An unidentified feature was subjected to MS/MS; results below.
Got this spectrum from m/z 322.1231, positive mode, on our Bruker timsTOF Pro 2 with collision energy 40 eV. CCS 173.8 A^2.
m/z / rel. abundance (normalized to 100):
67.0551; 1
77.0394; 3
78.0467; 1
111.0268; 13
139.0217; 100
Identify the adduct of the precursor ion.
[M+H]+
Proposed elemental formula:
C15H19N3O3S
Any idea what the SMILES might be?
COC1CC(c2nnc(C)o2)N(C(=O)c2cc(C)sc2C)C1
